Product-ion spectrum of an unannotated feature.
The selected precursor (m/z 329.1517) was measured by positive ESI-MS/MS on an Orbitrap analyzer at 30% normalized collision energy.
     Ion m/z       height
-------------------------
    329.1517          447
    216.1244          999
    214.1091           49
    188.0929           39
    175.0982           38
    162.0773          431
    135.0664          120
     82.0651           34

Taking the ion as [M+H]+, the neutral mass is 329.1517 - 1.0073 = 328.1444 Da.
Accurate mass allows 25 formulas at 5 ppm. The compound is C16H17FN6O (-1.1 ppm, 11 rings plus double bonds).
Major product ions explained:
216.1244 C11H14N5+, loss of C5H4FNO
214.1091 C11H12N5+, loss of C5H6FNO
188.0929 C9H10N5+, loss of C7H8FNO
175.0982 C9H11N4+, loss of C7H7FN2O
162.0773 C7H8N5+, loss of C9H10FNO
135.0664 C6H7N4+, loss of C10H11FN2O
82.0651 C5H8N+, loss of C11H10FN5O
Fragment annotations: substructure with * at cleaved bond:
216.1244 *CC1CCN(c2nccn3c(C)nnc23)C1
214.1091 *CC1CCN(c2nccn3c(C)nnc23)C1
135.0664 *c1nccn2c(C)nnc12
82.0651 *CC1CCN(*)C1
Identification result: 5-fluoro-2-[(1-{3-methyl-[1,2,4]triazolo[4,3-a]pyrazin-8-yl}pyrrolidin-3-yl)methoxy]pyridine (C16H17FN6O) with SMILES Cc1nnc2c(N3CCC(COc4ccc(F)cn4)C3)nccn12.
